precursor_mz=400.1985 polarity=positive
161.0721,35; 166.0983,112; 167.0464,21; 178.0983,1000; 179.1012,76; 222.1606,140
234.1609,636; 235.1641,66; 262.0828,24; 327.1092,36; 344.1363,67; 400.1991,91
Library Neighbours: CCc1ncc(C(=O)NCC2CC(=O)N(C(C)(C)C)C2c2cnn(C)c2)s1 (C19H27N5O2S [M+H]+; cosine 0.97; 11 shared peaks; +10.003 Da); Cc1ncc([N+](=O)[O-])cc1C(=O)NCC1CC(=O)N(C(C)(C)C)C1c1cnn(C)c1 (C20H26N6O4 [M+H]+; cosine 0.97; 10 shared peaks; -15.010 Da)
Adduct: [M+H]+
Neutral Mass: 399.1907
Formula: C20H25N5O4
Fragments: 344.1363 C16H18N5O4+; 327.1092 C16H15N4O4+; 234.1609 C13H20N3O+; 222.1606 C12H20N3O+; 178.0983 C9H12N3O+; 166.0983 C8H12N3O+; 161.0721 C9H9N2O+
Smiles: Cn1cc(C2C(CNC(=O)c3cncc(C(=O)O)c3)CC(=O)N2C(C)(C)C)cn1
Instrument: Bruker timsTOF Pro 2
Collision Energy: 20 eV
Ccs: 200.7
